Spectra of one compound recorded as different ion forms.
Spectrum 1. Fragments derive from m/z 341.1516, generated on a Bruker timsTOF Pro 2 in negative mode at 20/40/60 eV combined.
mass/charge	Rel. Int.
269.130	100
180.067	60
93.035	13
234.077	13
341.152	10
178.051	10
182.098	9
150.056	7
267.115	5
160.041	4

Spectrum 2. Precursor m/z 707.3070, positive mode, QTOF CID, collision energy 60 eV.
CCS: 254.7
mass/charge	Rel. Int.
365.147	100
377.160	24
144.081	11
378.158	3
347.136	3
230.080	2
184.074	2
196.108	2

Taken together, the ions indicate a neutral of 342.1589 from 341.1516 as [M-H]-, 342.1589 from 707.3070 as [2M+Na]+.
{"formula": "C19H22N2O4", "fragments": "from the [M-H]- precursor, 269.130 C16H17N2O2-; 234.077 C12H12NO4-; 180.067 C9H10NO3-; 178.051 C9H8NO3-; 93.035 C6H5O-", "smiles": "Cc1cccc(NC(=O)C(C)Oc2cccc(C(=O)NCCO)c2)c1"}
